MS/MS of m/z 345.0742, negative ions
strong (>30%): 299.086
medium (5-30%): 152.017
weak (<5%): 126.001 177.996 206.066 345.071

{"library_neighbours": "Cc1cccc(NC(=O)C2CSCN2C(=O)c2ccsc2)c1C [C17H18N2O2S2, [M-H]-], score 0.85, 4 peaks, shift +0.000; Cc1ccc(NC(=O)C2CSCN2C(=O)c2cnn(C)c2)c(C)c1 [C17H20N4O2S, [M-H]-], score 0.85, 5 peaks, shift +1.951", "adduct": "[M-H]-", "candidate_formulas": "C16H18Cl2F2N2 (-0.1 ppm), C17H18N2O2S2 (+1.5 ppm), C10H18F3N4O2PS (-7.3 ppm); 109 CHNOPSFCl formulas within 10 ppm", "formula": "C17H18N2O2S2", "fragments": "299.086 C16H15N2O2S-; 152.017 C7H6NOS-; 126.001 C5H4NOS-", "groups": "amide; thioether; benzene ring; thiophene", "smiles": "Cc1ccc(NC(=O)C2CSCN2C(=O)c2ccsc2)c(C)c1", "instrument": "Bruker timsTOF Pro 2", "collision_energy": "20 eV", "ccs": "189.0"}
